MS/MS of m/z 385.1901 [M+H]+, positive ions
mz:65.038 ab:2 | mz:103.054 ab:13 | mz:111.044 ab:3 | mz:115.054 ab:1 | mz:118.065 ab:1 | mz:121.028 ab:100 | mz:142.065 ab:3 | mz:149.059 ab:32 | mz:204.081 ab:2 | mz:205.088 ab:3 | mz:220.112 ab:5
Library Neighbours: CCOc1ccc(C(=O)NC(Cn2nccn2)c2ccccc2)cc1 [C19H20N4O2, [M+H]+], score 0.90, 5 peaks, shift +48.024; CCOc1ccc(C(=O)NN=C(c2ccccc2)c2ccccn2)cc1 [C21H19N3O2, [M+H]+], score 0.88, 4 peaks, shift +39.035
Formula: C25H24N2O2
Fragments: 149.059 C9H9O2+; 121.028 C7H5O2+; 103.054 C8H7+
Groups: amide, benzene ring, indole
Smiles: CCOc1ccc(C(=O)NCC(c2ccccc2)c2c[nH]c3ccccc23)cc1
Instrument: Orbitrap ID-X
Collision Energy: NCE 60
